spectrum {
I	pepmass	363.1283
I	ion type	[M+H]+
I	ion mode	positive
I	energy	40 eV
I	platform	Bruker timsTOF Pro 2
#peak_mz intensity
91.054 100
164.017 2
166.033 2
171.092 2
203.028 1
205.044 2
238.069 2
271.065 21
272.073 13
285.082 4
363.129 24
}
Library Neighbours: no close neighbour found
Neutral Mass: 362.1201
Formula: C20H18N4OS
Fragments: 272.073 C13H12N4OS+, 271.065 C13H11N4OS+, 91.054 C7H7+
Neutral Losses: C7H8 (toluene) to 271.065
Smiles: O=c1[nH]c(Cc2nccn2Cc2ccccc2)nc2sc3c(c12)CCC3
